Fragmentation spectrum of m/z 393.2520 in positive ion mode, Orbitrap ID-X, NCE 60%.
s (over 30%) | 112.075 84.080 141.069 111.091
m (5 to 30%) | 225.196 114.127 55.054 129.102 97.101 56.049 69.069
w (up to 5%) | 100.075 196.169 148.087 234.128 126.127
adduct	[M+H]+
neutral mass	392.2464
precursor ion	C25H33N2O2+
diagnostic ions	84.080 = tetrahydropyridinium (piperidine type)
formula	C25H32N2O2
rdbe	11
smiles	O=C(NC1CCCCCC1)C1CCCN(C(=O)Cc2cccc3ccccc23)C1
name	N-CYCLOHEPTYL-1-[2-(NAPHTHALEN-1-YL)ACETYL]PIPERIDINE-3-CARBOXAMIDE
